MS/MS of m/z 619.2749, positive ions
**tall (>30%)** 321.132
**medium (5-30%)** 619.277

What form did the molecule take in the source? [2M+Na]+. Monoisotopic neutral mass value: 298.1430. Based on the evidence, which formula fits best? C16H18N4O2. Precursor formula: C32H36N8NaO4+. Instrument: Bruker timsTOF Pro 2. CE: 20 eV. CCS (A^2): 244.1.
